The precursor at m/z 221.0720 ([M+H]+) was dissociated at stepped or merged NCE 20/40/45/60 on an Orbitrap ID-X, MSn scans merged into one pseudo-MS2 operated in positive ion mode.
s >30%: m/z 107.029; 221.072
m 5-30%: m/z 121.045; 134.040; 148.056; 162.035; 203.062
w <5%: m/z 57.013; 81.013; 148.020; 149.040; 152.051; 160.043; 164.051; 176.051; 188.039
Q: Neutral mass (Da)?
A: 220.0648
Q: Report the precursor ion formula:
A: C11H10FN2O2+
Q: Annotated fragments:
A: 203.062 C11H8FN2O+; 107.029 C7H4F+
Q: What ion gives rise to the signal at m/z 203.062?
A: C11H8FN2O+
Q: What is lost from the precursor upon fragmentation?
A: H2O (water) to 203.062
Q: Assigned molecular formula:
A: C11H9FN2O2
Q: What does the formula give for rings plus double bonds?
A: 8
Q: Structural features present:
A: carboxylic acid, benzene ring, imidazole, aryl fluoride
Q: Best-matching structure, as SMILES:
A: Cn1cncc1-c1cc(F)ccc1C(=O)O
